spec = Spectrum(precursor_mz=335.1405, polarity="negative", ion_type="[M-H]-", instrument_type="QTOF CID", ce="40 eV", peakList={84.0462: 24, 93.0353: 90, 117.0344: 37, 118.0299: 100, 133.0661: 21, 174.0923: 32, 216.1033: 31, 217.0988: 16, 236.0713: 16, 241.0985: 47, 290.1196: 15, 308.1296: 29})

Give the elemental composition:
C20H20N2O3
What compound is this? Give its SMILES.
O=C(NC1COc2ccccc21)c1cccc(CN2CCCC2=O)c1
